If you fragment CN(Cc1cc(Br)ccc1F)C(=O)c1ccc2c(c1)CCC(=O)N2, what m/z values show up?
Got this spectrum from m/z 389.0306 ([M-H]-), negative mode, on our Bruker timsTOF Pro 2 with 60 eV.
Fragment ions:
78.9195 21
144.0449 12
145.0529 100
159.0658 3
171.0572 4
173.0708 3
199.0502 7
201.0673 29
